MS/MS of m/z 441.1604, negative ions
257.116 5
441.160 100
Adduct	[M-H]-
Formula	C22H26N4O4S
Smiles	Cc1ccc(N(C)S(=O)(=O)c2cc(-c3[nH]ncc3C(=O)N3CCCCC3)oc2C)cc1
Name	N,2-DIMETHYL-N-(4-METHYLPHENYL)-5-[4-(PIPERIDINE-1-CARBONYL)-1H-PYRAZOL-5-YL]FURAN-3-SULFONAMIDE
Instrument	Orbitrap ID-X
Collision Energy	NCE 20%
